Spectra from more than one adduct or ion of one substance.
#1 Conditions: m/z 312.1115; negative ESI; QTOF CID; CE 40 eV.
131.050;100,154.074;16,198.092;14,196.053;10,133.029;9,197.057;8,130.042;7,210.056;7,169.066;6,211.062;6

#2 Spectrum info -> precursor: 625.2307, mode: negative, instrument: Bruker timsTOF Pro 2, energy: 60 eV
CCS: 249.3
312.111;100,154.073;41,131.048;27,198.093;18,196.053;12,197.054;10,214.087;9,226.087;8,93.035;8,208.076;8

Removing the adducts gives 313.1188 from 312.1115 as [M-H]-, 313.1190 from 625.2307 as [2M-H]-.
Formula: C15H15N5O3
Fragments: from the [M-H]- precursor, 210.056 C13H8NO2-; 198.092 C13H12NO-; 154.074 C5H8N5O-; 131.050 C9H7O-
Smiles: n1nn[nH]c1C1CN(C(=O)c2c(C)oc3ccccc23)CCO1
